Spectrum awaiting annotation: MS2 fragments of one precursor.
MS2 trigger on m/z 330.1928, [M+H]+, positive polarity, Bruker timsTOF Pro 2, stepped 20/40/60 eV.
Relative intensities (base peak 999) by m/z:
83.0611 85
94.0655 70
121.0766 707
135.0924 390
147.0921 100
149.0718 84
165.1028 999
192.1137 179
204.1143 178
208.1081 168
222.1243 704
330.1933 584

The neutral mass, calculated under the [M+H]+ assumption, is 330.1928 - 1.0073 = 329.1855 Da.
Formula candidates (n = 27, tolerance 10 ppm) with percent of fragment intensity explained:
C17H23N5O2 +1.1 ppm, 100%
C14H24FN5O3 -2.4 ppm, 100%
C12H24ClN9 +3.7 ppm, 100%
C15H28N3O3P -4.0 ppm, 95%
C14H27N5O2S -9.2 ppm, 95%
Fragment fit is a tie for C17H23N5O2 and C12H24ClN9. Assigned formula C17H23N5O2 (+1.1 ppm, RDBE 9).
Product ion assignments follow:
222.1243 C11H16N3O2+, loss of C6H8N2
192.1137 C10H14N3O+, loss of C7H10N2O
165.1028 C9H13N2O+, loss of C8H11N3O
135.0924 C8H11N2+, loss of C9H13N3O2
121.0766 C7H9N2+, loss of C10H15N3O2
We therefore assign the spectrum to c1(N(C)C)ccnc(C(=O)NC2CCOC(c3cncn3C)C2)c1, a compound of formula C17H23N5O2.
